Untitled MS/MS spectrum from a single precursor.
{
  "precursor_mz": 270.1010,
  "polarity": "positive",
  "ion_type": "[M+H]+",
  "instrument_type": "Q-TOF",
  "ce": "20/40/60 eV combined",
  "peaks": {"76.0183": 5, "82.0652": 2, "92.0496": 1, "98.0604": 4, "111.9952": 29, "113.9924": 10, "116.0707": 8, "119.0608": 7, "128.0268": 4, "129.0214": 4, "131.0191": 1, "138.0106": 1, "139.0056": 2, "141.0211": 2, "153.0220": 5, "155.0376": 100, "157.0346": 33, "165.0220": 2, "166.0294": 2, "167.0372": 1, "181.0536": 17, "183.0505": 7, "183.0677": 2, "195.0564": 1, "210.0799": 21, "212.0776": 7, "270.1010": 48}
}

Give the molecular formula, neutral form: C12H16ClN3O2
Structure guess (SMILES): O=C(O)CCN1CCN(c2ccc(Cl)cn2)CC1
